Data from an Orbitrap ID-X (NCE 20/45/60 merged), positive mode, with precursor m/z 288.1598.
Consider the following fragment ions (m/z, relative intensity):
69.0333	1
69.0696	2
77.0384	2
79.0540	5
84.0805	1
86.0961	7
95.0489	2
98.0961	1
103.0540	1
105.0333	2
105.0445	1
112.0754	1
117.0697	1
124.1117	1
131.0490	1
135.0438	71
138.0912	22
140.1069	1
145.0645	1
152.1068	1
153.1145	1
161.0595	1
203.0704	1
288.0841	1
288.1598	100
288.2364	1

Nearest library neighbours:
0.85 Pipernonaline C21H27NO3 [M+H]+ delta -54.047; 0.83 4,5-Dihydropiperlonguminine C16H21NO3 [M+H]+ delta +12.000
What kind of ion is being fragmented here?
[M+H]+
Provide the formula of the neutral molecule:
C17H21NO3
Fragmentation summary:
138.0912 C8H12NO+; 135.0438 C8H7O2+; 86.0961 C5H12N+
Indicative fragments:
135.0438 = methylenedioxybenzyl or methoxybenzoyl, 77.0384 = phenyl
Can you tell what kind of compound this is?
Organoheterocyclic compounds / Benzodioxoles
Natural-product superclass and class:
Alkaloids > Lysine alkaloids
Proper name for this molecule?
Piperanine
In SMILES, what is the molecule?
O=C(C=CCCc1ccc2c(c1)OCO2)N1CCCCC1
